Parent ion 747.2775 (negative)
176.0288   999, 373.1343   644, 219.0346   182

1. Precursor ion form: [2M-H]-
2. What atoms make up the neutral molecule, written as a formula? C18H22N4O3S
3. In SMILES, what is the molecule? O(C)C(=O)CC1(NC(=O)Nc2nc(-c3ccccc3)ns2)CCCCC1
4. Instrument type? Bruker timsTOF Pro 2
5. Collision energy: 40 eV
6. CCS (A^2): 264.6
